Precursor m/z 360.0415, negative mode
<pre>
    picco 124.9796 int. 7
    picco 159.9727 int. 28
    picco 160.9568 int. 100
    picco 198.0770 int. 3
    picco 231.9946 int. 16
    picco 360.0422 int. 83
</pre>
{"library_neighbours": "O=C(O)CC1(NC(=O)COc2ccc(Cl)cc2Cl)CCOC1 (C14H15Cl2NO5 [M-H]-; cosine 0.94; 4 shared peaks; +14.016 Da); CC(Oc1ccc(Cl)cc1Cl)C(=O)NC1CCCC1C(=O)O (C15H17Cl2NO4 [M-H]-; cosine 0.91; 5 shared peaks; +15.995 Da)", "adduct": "[M-H]-", "formula": "C15H17Cl2NO5", "smiles": "C(=O)(NC1(CC(=O)O)CCOC1)C(C)Oc1ccc(Cl)cc1Cl", "instrument": "Bruker timsTOF Pro 2", "collision_energy": "20/40/60 eV combined", "ccs": "181.5"}
